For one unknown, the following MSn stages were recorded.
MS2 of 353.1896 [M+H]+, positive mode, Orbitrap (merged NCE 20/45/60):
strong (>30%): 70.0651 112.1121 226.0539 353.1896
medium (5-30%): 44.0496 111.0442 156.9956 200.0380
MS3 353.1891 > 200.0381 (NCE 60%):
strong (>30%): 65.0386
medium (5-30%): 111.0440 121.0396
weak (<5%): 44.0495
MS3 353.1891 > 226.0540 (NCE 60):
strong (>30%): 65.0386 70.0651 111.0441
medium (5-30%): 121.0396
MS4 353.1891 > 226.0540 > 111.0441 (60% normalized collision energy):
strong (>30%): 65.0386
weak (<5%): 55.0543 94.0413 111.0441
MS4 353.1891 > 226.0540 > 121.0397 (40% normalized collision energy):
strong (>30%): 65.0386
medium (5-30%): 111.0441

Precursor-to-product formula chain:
C18H29N2O3S+ -(C10H19N)-> C8H10NO3S+
C18H29N2O3S+ -(C8H17N)-> C10H12NO3S+
{"formula": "C18H28N2O3S", "smiles": "C1CC(CCN2CCC(C)CC2)N(S(=O)(=O)c2cccc(O)c2)C1"}
